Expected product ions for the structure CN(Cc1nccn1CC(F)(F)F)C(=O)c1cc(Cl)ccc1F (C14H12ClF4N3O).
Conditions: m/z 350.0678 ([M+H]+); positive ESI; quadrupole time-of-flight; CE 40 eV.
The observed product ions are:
mz:156.9857 int:22
mz:163.0484 int:100
CCS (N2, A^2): 172.4
